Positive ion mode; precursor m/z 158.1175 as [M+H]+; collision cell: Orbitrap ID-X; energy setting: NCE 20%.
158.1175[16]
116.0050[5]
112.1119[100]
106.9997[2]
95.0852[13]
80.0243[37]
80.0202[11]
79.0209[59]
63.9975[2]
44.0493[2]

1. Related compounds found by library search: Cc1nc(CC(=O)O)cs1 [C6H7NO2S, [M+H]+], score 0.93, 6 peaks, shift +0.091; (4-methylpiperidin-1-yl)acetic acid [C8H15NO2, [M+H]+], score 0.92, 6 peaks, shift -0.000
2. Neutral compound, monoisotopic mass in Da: 157.1103
3. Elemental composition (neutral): C8H15NO2
4. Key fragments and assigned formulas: 112.1119 C7H14N+, 95.0852 C7H11+
5. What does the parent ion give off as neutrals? CH2O2 (formic acid (or H2O + CO)) to 112.1119
6. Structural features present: carboxylic acid; primary amine
7. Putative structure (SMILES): CC1CCCCC1(N)C(=O)O
